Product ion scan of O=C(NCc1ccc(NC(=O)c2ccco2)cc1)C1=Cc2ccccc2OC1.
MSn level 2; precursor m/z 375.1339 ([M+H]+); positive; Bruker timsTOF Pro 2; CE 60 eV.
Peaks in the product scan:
above 30% of base peak: 95.014 [C5H3O2+] | 5-30%: 107.050 [C7H7O+] 115.055 [C9H7+] | below 5%: 77.038 [C6H5+]
